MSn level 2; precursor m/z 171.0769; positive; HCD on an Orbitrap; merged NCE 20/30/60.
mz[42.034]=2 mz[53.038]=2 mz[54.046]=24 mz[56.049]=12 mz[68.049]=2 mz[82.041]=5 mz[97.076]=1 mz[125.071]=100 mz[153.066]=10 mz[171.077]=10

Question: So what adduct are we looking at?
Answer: [M+H]+
Question: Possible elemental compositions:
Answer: C7H10N2O3 (+2.8 ppm), C4H11FN2O4 (-3.9 ppm), C5H12F2N2S (+4.1 ppm)
Question: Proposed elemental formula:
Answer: C7H10N2O3
Question: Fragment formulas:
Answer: 153.066 C7H9N2O2+, 125.071 C6H9N2O+, 82.041 C5H6O+, 56.049 C3H6N+, 54.046 C4H6+
Question: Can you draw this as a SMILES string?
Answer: CC1=NN(C)C(=O)C1CC(=O)O
